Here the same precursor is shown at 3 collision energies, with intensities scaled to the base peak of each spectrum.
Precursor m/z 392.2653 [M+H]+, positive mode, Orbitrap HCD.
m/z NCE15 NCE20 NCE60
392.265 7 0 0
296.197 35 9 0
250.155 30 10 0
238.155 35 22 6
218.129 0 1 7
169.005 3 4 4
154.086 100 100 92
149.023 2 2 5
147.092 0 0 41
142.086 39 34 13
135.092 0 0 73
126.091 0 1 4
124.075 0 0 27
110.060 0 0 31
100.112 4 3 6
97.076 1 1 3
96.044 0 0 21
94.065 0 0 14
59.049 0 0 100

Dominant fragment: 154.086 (C8H12NO2+) at low energy, 59.049 (C3H7O+) at high energy.
{"fragments": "296.197 C15H26N3O3+; 250.155 C13H20N3O2+; 238.155 C12H20N3O2+; 154.086 C8H12NO2+; 147.092 C9H11N2+; 142.086 C7H12NO2+; 135.092 C8H11N2+; 124.075 C7H10NO+", "formula": "C20H33N5O3", "smiles": "CCC1(C)CN(C(=O)NCC2CC(=O)N(CCOC)C2c2cnn(C)c2C)C1"}
